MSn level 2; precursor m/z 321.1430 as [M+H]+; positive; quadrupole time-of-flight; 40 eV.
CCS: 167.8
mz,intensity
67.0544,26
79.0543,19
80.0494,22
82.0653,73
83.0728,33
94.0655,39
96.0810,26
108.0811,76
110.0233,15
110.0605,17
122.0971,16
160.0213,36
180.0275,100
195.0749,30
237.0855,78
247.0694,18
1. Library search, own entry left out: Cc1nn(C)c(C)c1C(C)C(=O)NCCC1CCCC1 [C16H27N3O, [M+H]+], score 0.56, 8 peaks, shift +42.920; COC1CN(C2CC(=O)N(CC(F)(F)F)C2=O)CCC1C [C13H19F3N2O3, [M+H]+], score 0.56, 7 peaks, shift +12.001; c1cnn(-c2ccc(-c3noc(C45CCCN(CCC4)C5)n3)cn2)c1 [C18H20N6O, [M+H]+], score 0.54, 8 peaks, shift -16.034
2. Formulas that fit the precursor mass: C17H21FN2OS (-0.4 ppm), C14H19F3N2O3 (+3.0 ppm), C14H22ClF5 (+8.4 ppm); 48 CHNOPSFCl formulas within 10 ppm
3. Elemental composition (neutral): C14H19F3N2O3
4. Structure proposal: CC1CN(C2CC(=O)N(CC(F)(F)F)C2=O)CC(C2CC2)O1
